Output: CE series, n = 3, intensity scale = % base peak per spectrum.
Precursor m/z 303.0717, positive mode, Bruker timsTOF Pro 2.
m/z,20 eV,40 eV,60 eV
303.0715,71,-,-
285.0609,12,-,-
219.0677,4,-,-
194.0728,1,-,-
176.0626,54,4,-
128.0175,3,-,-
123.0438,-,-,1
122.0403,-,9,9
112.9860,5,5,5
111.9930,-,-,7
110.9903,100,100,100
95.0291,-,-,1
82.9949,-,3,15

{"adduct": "[M+H]+", "formula": "C14H11FN4OS", "smiles": "O=C(NCc1nc(-c2ccc(F)cc2)n[nH]1)c1cccs1"}
